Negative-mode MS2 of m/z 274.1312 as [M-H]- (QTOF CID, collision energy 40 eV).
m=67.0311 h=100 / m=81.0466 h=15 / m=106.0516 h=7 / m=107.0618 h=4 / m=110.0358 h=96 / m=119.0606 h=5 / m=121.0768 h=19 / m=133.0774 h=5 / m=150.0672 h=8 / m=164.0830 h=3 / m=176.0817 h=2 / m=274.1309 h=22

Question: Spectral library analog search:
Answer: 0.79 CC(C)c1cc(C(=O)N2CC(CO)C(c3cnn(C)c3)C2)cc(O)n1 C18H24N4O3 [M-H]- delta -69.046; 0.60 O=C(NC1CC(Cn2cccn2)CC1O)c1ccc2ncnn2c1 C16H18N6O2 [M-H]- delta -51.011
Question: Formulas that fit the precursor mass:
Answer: C13H17N5O2 (+0.9 ppm), C13H25NOS2 (+2.6 ppm), C10H21ClF3N3 (+3.1 ppm), C12H21NO6 (+5.8 ppm), C7H19F2N5O4 (-7.4 ppm); 12 CHNOPSFCl formulas within 10 ppm
Question: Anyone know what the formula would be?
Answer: C13H17N5O2
Question: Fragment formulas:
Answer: 150.0672 C7H8N3O-, 133.0774 C8H9N2-, 121.0768 C7H9N2-, 119.0606 C7H7N2-, 110.0358 C4H4N3O-, 107.0618 C6H7N2-, 81.0466 C4H5N2-, 67.0311 C3H3N2-
Question: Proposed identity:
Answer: N-{[(2R,3S)-2-(1-methyl-1H-pyrazol-5-yl)oxolan-3-yl]methyl}-1H-pyrazole-3-carboxamide
Question: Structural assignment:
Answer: Cn1nccc1C1OCCC1CNC(=O)c1cc[nH]n1
